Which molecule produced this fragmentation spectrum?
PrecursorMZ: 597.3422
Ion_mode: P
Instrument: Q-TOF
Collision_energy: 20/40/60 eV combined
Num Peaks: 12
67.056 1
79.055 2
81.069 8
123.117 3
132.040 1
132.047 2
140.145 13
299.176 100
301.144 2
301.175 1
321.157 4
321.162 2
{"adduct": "[2M+H]+", "formula": "C18H22N2O2", "smiles": "O=C(Cc1noc2ccccc12)NCCC1CC2CCC1C2"}
